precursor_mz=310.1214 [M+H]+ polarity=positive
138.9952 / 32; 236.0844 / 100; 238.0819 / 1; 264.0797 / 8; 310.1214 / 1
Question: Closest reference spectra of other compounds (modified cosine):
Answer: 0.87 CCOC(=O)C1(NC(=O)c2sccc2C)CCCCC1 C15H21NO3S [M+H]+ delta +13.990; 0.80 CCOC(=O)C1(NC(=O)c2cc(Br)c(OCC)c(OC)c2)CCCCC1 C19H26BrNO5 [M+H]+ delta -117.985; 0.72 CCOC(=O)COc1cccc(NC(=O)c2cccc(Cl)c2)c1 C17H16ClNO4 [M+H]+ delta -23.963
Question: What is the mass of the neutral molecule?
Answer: 309.1132
Question: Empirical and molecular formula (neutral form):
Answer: C16H20ClNO3
Question: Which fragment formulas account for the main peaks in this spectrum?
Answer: 264.0797 C14H15ClNO2+; 236.0844 C13H15ClNO+; 138.9952 C7H4ClO+
Question: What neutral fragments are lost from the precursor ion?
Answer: C2H6O (ethanol) to 264.0797
Question: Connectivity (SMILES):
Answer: c1ccc(Cl)c(C(=O)NC2(C(=O)OCC)CCCCC2)c1
Question: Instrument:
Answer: Bruker timsTOF Pro 2
Question: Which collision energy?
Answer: 20 eV
Question: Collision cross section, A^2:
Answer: 165.9
